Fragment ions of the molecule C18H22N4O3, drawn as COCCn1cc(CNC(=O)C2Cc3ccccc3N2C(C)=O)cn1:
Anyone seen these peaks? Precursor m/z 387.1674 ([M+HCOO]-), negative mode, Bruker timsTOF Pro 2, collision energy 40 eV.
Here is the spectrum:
Large (over 30%) at m/z 116.050,144.045,299.151.
Medium (5 to 30%) at m/z 96.058,127.087.
Collision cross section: 194.5
